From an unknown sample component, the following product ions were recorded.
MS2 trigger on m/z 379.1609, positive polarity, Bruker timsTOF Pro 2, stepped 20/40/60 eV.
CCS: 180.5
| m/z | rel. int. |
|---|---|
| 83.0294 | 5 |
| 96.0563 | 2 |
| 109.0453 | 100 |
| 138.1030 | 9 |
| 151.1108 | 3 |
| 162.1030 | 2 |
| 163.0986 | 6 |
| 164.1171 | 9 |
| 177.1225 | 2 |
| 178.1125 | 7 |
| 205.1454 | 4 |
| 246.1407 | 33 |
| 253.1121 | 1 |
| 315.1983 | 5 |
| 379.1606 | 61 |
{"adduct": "[M+H]+", "diagnostic_ions": "109.0453 = fluorobenzyl", "formula": "C18H23FN4O2S", "rdbe": "9", "smiles": "O=S(=O)(Cc1ccc(F)cc1)N1CCCC1c1nnc2n1CCCCC2"}
